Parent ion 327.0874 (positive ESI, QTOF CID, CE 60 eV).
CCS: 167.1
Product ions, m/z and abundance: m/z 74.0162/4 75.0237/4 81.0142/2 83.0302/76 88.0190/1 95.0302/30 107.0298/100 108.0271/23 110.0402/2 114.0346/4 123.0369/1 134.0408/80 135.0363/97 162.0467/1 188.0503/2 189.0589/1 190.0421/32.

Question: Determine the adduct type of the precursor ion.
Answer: [M+H]+
Question: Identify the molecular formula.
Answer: C14H10F4N4O
Question: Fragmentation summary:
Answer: 190.0421 C9H5FN3O+; 108.0271 C3H4F2NO+
Question: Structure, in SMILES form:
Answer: C#CCN(CC(F)(F)F)C(=O)c1cnn(-c2ccc(F)cc2)n1
Question: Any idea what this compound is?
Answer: 2-(4-fluorophenyl)-N-(prop-2-yn-1-yl)-N-(2,2,2-trifluoroethyl)-2H-1,2,3-triazole-4-carboxamide
